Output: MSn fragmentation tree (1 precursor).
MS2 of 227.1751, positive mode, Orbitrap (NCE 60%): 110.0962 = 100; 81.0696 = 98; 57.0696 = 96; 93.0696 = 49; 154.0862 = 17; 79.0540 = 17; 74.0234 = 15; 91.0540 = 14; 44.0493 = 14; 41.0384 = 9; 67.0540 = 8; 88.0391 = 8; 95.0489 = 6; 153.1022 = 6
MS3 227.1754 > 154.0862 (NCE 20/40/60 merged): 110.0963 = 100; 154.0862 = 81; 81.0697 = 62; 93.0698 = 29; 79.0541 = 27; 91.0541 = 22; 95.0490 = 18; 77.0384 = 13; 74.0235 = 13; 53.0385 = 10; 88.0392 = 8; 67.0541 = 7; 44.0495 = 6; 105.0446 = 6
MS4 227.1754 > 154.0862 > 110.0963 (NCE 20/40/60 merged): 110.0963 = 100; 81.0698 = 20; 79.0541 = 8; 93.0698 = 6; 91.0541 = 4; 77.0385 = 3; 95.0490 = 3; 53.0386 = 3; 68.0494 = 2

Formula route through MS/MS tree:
C12H23N2O2+ -(C4H11N)-> C8H12NO2+ -(CO2)-> C7H12N+
ADDUCT: [M+H]+
FORMULA: C12H22N2O2
SMILES: CC(C)(C)OC(=O)N1CC2CC(N)CC2C1
